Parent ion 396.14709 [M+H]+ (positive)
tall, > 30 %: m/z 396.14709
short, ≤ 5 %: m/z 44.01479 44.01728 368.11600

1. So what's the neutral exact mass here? 395.1401
2. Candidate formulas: C17H27F2NO3S2 (-0.6 ppm), C22H22ClN3O2 (-0.6 ppm), C13H24ClFN7O2P (-0.9 ppm), C18H20F3N5S (+1.7 ppm), C19H22FNO7 (+4.5 ppm); 60 CHNOPSFCl formulas within 5 ppm
3. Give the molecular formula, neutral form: C22H22ClN3O2
4. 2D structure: CCOC(=O)C1CCN(c2nc(-c3ccc(Cl)cc3)nc3ccccc23)CC1
5. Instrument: Orbitrap ID-X
6. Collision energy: NCE 20
